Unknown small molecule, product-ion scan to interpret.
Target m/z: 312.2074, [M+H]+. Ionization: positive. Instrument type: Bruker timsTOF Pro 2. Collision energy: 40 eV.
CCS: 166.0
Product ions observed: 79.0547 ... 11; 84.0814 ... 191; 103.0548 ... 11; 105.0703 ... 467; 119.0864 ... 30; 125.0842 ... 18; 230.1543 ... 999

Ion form [M+H]+; neutral M computed as 312.2074 - 1.0073 = 311.2001.
10 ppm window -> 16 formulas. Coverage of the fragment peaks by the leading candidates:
C19H25N3O +1.2 ppm, 100%
C9H23F2N9O +2.4 ppm, 70%
C12H22FN9 +6.1 ppm, 100%
Explained-intensity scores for C19H25N3O and C12H22FN9 are indistinguishable; the molecular formula is C19H25N3O (+1.2 ppm, RDBE 9).
Assigned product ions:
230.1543 C15H20NO+, loss of C4H6N2
105.0703 C8H9+, loss of C11H17N3O
84.0814 C5H10N+, loss of C14H16N2O
The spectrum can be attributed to 1-{2-[(2-methyl-1H-imidazol-1-yl)methyl]pyrrolidin-1-yl}-3-(2-methylphenyl)propan-1-one, C19H25N3O, Cc1ccccc1CCC(=O)N1CCCC1Cn1ccnc1C.
